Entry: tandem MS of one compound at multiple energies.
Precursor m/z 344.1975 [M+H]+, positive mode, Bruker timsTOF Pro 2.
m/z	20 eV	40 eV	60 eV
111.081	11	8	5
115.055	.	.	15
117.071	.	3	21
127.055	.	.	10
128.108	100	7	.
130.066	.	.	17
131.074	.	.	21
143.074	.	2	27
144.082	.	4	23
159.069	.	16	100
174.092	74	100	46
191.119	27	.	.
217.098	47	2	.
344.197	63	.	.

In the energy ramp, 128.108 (C7H14NO+) starts as the base peak and 159.069 (C10H9NO+) ends as it.
Main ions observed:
217.098 C12H13N2O2+, 191.119 C11H15N2O+, 174.092 C11H12NO+, 159.069 C10H9NO+, 144.082 C10H10N+, 143.074 C10H9N+, 131.074 C9H9N+, 130.066 C9H8N+
Which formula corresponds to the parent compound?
C19H25N3O3
Deduced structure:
COc1cccc2[nH]cc(CCNC(=O)NC3CC4OCCCC34)c12
